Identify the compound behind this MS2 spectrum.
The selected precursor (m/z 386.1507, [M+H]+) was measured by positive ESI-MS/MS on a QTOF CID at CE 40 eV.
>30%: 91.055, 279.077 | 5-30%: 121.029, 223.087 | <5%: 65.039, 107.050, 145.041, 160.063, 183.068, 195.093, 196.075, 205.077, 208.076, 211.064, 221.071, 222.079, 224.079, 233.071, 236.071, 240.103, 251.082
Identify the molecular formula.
C23H19N3O3
Output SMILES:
N#Cc1ccccc1NC(=O)COc1cccc(C(=O)NCc2ccccc2)c1
